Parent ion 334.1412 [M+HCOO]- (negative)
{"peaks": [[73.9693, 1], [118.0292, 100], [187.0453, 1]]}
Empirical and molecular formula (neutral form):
C15H19N3O3
Identify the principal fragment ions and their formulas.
118.0292 C7H4NO-
Inferred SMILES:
CC1OCCN(CCOc2cccc(C#N)c2)C1C(N)=O
Name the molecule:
(2R,3S)-4-[2-(3-cyanophenoxy)ethyl]-2-methylmorpholine-3-carboxamide
Instrument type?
Bruker timsTOF Pro 2
CE:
20 eV
CCS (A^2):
179.8
